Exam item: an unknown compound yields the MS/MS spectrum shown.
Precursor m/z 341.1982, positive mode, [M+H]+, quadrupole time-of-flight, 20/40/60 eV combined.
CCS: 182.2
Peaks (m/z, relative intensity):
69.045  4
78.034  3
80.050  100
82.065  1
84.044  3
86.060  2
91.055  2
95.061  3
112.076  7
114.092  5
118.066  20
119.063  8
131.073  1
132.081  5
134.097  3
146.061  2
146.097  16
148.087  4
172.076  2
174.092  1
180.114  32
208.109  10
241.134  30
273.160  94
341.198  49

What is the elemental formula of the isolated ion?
C19H25N4O2+
Identify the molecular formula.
C19H24N4O2
rdbe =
10
Moieties:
amide; methoxy; tertiary amine; benzene ring; pyrrolidine; imidazole
Structure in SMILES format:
COC1CC(c2ncc[nH]2)N(CC(=O)N2CCCc3ccccc32)C1
